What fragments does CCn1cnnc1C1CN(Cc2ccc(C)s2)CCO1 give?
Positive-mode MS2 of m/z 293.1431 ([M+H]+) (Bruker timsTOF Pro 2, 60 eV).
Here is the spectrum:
MZ | 65.0381 | 67.0544 | 70.0398 | 70.9950 | 77.0386 | 78.0462 | 84.0558 | 85.0106 | 86.0606 | 98.0698 | 110.0716 | 111.0269
I | 3 | 9 | 6 | 2 | 24 | 26 | 4 | 3 | 4 | 3 | 2 | 100
label | - | - | C2H4N3+ | - | - | - | C3H6N3+ | C4H5S+ | C4H8NO+ | C4H8N3+ | C5H8N3+ | C6H7S+
CCS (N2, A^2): 165.7
